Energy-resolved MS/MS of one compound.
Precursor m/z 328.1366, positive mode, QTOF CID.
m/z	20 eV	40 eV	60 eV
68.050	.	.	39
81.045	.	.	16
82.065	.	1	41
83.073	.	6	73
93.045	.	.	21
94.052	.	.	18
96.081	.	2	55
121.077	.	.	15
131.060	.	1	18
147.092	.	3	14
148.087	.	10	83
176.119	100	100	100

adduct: [M+H]+
fragments: 176.119 C10H14N3+; 148.087 C8H10N3+; 147.092 C9H11N2+; 131.060 C8H7N2+; 96.081 C6H10N+; 93.045 C5H5N2+; 83.073 C5H9N+; 82.065 C5H8N+
formula: C14H16F3N5O
smiles: FC(F)(F)Cc1nnc(C2CCCCN2Cc2ncccn2)o1
